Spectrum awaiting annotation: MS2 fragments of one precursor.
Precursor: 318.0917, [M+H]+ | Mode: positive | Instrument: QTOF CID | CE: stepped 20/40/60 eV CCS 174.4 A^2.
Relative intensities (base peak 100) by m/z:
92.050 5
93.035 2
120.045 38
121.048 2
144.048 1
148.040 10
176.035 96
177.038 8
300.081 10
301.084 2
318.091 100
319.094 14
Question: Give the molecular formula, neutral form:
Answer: C15H15N3O3S
Question: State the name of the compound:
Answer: 3-methyl-2-oxo-N-(4-propyl-1,3-thiazol-2-yl)-2,3-dihydro-1,3-benzoxazole-7-carboxamide
Question: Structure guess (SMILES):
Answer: O=c1oc2c(C(=O)Nc3nc(CCC)cs3)cccc2n1C
